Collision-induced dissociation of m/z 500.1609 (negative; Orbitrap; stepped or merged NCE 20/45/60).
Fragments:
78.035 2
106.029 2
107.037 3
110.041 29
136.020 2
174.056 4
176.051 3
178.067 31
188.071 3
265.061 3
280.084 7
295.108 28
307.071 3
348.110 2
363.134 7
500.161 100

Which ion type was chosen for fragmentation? [M-H]-. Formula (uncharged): C28H24FN3O5. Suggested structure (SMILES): COc1cc2nccc(Oc3ccc(NC(=O)C4(C(=O)Nc5ccc(F)cc5)CC4)cc3)c2cc1OC. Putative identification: Cabozantinib.
